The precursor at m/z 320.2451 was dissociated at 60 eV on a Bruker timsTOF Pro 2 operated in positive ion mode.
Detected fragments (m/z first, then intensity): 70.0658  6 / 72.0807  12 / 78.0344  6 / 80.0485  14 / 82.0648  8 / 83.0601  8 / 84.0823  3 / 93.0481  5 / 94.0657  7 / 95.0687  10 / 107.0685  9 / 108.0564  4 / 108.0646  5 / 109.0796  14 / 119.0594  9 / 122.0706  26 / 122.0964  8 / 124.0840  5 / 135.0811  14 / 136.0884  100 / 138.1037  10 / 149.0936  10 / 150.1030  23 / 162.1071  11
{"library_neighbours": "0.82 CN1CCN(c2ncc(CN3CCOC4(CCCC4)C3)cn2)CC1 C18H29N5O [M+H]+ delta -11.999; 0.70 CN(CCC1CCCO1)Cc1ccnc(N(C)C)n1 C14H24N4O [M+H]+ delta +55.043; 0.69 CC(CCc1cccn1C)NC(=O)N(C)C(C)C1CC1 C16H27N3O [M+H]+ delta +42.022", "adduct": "[M+H]+", "formula": "C17H29N5O", "precursor_ion": "C17H30N5O+", "fragments": "150.1030 C8H12N3+, 136.0884 C7H10N3+, 122.0706 C6H8N3+", "smiles": "C1OC(C)CN(Cc2cnc(N3CCN(C)CC3)nc2)C1(C)C"}
